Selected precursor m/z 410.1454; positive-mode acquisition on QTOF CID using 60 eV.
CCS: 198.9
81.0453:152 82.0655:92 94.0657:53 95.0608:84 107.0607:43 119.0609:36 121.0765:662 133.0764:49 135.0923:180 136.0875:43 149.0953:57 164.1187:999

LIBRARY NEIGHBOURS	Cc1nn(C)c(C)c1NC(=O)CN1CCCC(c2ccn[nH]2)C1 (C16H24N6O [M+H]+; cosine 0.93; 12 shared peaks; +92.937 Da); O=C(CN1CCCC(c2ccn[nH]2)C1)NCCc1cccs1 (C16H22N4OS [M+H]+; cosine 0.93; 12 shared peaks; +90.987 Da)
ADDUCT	[M+H]+
NEUTRAL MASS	409.1373
FORMULA	C21H20FN5OS
FRAGMENTS	164.1187 C9H14N3+; 133.0764 C8H9N2+; 121.0765 C7H9N2+; 95.0608 C5H7N2+; 82.0655 C5H8N+
RDBE	14
SMILES	O=c1[nH]c(CN2CCCC(c3ccn[nH]3)C2)nc2cc(-c3ccc(F)cc3)sc12
